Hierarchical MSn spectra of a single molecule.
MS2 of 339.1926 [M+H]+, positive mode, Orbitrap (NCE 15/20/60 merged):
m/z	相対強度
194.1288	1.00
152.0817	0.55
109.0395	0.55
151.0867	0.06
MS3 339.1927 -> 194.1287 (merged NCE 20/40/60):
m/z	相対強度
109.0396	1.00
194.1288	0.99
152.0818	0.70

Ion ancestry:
C18H23N6O+ -(C8H7N3)-> C10H16N3O+
Question: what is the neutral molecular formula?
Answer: C18H22N6O
Question: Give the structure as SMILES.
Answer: Cc1c(C(=O)NCCn2cc(-c3ccccc3)nn2)cnn1C(C)C
